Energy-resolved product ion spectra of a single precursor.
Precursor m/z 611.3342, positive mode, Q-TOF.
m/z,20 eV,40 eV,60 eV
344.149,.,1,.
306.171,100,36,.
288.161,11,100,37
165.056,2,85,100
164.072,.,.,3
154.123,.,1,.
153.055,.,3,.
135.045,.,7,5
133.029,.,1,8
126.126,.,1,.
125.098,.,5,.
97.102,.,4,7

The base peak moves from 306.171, C17H24NO4+, at the lowest energy to 165.056, C9H9O3+, at the highest.
PRECURSOR_TYPE:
[2M+H]+
Q: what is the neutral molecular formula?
C17H23NO4
Q: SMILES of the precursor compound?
COc1ccc(CNC(=O)C2CCCC(C)C2)cc1C(=O)O
